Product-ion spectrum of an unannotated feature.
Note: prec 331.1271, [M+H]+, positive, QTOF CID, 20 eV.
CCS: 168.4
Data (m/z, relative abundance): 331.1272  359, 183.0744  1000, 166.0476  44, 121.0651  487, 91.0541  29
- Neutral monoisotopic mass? 330.1191
- Indicative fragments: 91.0541 = benzyl/tropylium
- what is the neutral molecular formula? C15H17F3N2O3
- What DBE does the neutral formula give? 7
- Groups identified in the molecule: amide, methoxy, benzene ring, pyrrolidine, trifluoromethyl
- What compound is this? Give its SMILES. COc1ccccc1CC(=O)N1CC(C(N)=O)C(C(F)(F)F)C1
